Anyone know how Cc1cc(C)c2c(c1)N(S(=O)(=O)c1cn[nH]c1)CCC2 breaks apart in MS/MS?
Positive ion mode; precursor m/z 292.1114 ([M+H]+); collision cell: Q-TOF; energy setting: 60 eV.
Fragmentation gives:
big peaks [30-100%]: 130.0656, 144.0813 | mid-size peaks [5-30%]: 68.0373, 69.0446, 91.0543, 105.0701, 128.0614, 146.0956, 160.1122 | small peaks [0-5%]: 77.0387, 143.0754, 158.0960
